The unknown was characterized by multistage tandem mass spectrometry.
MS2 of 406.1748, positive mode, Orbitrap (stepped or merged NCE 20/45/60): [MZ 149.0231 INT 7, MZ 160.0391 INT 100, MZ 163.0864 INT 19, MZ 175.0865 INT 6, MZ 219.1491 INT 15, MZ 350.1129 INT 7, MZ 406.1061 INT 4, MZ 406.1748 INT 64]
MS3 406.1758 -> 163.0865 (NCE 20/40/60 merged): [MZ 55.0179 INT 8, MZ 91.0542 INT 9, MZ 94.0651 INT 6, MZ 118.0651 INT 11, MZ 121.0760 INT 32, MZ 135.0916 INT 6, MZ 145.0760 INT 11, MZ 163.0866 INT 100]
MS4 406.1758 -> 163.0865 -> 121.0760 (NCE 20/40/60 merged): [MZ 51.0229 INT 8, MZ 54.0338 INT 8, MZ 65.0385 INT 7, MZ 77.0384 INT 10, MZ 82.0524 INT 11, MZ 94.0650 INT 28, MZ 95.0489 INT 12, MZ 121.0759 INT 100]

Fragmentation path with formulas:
C23H24N3O4+ -(C14H13NO3)-> C9H11N2O+ -(C2H2O)-> C7H9N2+
Adduct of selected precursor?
[M+H]+
Which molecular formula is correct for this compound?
C23H23N3O4
Putative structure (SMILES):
CC(C)CN1C(=O)CCc2cc(NC(=O)CN3C(=O)c4ccccc4C3=O)ccc21
